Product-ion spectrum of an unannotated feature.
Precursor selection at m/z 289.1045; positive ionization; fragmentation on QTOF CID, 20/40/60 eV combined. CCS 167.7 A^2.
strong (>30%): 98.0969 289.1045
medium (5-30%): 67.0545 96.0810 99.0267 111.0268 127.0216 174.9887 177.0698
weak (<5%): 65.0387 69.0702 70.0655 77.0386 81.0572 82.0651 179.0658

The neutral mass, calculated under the [M+H]+ assumption, is 289.1045 - 1.0073 = 288.0972 Da.
Got 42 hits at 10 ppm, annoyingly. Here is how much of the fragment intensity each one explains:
C10H14F2N6S +1.2 ppm, 100%
C12H20N2O2S2 +2.1 ppm, 100%
C8H16F3N4O2P +3.2 ppm, 99%
C7H12F4N6O2 +5.0 ppm, 93%
Coverage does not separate C12H20N2O2S2 from C10H14F2N6S; the formula is C12H20N2O2S2 (+2.1 ppm, RDBE 4).
Candidate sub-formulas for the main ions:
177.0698 C6H13N2O2S+, loss of C6H8S
174.9887 C6H7O2S2+, loss of C6H14N2
111.0268 C6H7S+, loss of C6H14N2O2S
99.0267 C5H7S+, loss of C7H14N2O2S
98.0969 C6H12N+, loss of C6H9NO2S2
96.0810 C6H10N+, loss of C6H11NO2S2
67.0545 C5H7+, loss of C7H14N2O2S2
Q: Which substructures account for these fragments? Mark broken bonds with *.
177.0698 *S(=O)(=O)NCC1CCNCC1
174.9887 *S(=O)(=O)c1cc(C)c(C)s1
111.0268 *c1cc(C)c(C)s1
98.0969 *CC1CCNCC1
Our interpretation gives 4,5-dimethyl-N-[(piperidin-4-yl)methyl]thiophene-2-sulfonamide (C12H20N2O2S2): Cc1cc(S(=O)(=O)NCC2CCNCC2)sc1C
